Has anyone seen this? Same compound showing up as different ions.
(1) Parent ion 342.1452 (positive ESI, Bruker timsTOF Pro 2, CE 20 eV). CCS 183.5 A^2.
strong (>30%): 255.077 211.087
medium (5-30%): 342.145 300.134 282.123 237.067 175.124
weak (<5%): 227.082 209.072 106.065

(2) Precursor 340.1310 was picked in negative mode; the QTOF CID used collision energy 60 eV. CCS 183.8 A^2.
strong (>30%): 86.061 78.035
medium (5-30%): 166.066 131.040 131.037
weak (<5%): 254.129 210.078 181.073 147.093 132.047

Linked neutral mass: 341.1379 from 342.1452 as [M+H]+, 341.1383 from 340.1310 as [M-H]-
{"formula": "C18H19N3O4", "fragments": "from the [M+H]+ precursor, 300.134 C16H18N3O3+, 255.077 C14H11N2O3+, 237.067 C14H9N2O2+, 211.087 C13H11N2O+, 175.124 C11H15N2+", "smiles": "c1cc(C(=O)Nc2ccccc2CN(CC)C(C)=O)cnc1C(=O)O"}
